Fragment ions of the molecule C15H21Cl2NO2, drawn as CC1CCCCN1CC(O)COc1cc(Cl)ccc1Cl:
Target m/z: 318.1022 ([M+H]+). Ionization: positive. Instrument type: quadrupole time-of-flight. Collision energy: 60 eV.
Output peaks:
[98.0968,100%]
[112.1126,60%]
[144.9611,43%]
[111.0004,39%]
[84.0812,29%]
[140.1440,25%]
[124.1124,23%]
[146.9766,12%]
[110.0969,12%]
[82.0657,11%]
[174.9723,11%]
[96.0813,11%]
[108.9846,10%]
[161.9639,8%]
[128.0028,8%]
[102.0466,8%]
[112.0079,8%]
[81.0706,8%]
[70.0653,8%]
